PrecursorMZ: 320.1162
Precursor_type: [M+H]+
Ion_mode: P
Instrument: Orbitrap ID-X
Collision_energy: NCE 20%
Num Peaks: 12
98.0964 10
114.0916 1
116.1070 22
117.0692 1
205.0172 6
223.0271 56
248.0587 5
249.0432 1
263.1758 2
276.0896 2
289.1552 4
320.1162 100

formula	C16H18ClN3O2
groups	amide, benzene ring, pyrazole, aryl chloride
smiles	CC1COCCN(C(=O)c2cc(-c3ccccc3Cl)n[nH]2)C1
